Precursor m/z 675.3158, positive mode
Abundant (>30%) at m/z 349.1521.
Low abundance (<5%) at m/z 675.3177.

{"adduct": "[2M+Na]+", "formula": "C19H22N2O3", "instrument": "Bruker timsTOF Pro 2", "collision_energy": "stepped 20/40/60 eV", "ccs": "244.9"}
